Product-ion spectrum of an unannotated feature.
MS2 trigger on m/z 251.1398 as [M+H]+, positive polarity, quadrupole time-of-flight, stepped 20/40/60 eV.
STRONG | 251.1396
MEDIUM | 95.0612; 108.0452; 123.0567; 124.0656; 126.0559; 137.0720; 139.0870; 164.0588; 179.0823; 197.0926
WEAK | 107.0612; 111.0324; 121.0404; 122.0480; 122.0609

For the [M+H]+ case the neutral comes to 251.1398 - 1.0073 = 250.1325 Da.
Entry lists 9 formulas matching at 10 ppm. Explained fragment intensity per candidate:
C13H18N2O3 +3.1 ppm, 89%
C11H20F2N2S +4.0 ppm, 12%
C8H19ClN6O +6.5 ppm, 31%
C11H15FN6 -6.8 ppm, 16%
C7H19N6O2P +7.2 ppm, 63%
C13H18N2O3 explains the most fragment signal, so it is taken as the formula (+3.1 ppm, 6 rings plus double bonds).
What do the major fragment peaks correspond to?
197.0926 C9H13N2O3+, loss of C4H6
179.0823 C9H11N2O2+, loss of C4H8O
164.0588 C8H8N2O2+, loss of C5H11O
139.0870 C7H11N2O+, loss of C6H8O2
137.0720 C7H9N2O+, loss of C6H10O2
126.0559 C6H8NO2+, loss of C7H11NO
124.0656 C6H8N2O+, loss of C7H11O2
123.0567 C6H7N2O+, loss of C7H12O2
95.0612 C5H7N2+, loss of C8H12O3
Pieces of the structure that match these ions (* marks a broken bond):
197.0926 *OCC(=O)N(C)c1ccc(OC)nc1
179.0823 *CC(=O)N(C)c1ccc(OC)nc1
164.0588 *C(=O)N(C)c1ccc(OC)nc1
139.0870 *N(C)c1ccc(OC)nc1
Taken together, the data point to COc1ccc(N(C)C(=O)COCC2CC2)cn1 (C13H18N2O3).
